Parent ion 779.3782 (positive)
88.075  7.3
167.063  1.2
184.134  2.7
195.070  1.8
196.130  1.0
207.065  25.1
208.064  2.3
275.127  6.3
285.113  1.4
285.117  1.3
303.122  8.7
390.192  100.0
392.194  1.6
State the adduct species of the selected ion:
[2M+H]+
Molecular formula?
C21H27NO6
Groups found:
lactone; amide; phenol; methoxy; benzene ring; morpholine
What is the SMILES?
COc1c(C)c2c(c(O)c1CC=C(C)CCC(=O)N1CCOCC1)C(=O)OC2
Instrument:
Bruker timsTOF Pro 2
Collision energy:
stepped 20/40/60 eV
CCS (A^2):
261.4
